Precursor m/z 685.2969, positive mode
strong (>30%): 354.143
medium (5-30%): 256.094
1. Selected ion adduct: [2M+Na]+
2. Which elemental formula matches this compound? C17H21N3O4
3. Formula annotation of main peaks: 354.143 C17H21N3NaO4+, 256.094 C13H15NNaO3+
4. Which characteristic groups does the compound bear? amide, alcohol, piperidine, furan
5. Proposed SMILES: Cc1noc(CC2(O)CCCN(C(=O)c3ccoc3C3CC3)C2)n1
6. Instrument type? Bruker timsTOF Pro 2
7. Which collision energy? stepped 20/40/60 eV
8. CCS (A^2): 246.7
